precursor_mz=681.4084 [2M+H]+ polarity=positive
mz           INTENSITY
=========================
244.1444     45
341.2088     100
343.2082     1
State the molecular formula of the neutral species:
C18H24N6O
Proposed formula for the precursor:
C36H49N12O2+
Annotated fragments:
341.2088 C18H25N6O+; 244.1444 C14H18N3O+
Putative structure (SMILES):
c1cc(OCCN2CCN(Cc3nnc(C)n3C)CC2)ccc1C#N
MS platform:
Bruker timsTOF Pro 2
Energy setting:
40 eV
Collision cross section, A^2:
248.1
